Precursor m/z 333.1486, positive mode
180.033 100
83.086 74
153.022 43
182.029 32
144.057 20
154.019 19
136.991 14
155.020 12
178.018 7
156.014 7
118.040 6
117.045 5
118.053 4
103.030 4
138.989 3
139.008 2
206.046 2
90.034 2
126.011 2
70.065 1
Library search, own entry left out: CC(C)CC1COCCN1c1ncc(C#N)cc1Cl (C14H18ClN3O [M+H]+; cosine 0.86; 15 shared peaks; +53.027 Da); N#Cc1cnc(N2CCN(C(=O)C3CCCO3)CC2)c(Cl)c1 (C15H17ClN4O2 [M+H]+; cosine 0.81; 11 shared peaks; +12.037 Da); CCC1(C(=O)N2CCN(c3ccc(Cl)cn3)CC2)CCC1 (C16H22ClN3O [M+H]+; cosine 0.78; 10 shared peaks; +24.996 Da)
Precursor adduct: [M+H]+
Molecular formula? C17H21ClN4O
Which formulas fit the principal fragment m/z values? 180.033 C8H7ClN3+; 154.019 C6H5ClN3+; 153.022 C7H6ClN2+; 136.991 C6H2ClN2+; 83.086 C6H11+
Canonical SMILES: N#Cc1cnc(N2CCN(C(=O)C3CCCCC3)CC2)c(Cl)c1
MS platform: Bruker timsTOF Pro 2
Which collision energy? 60 eV
CCS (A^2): 185.2
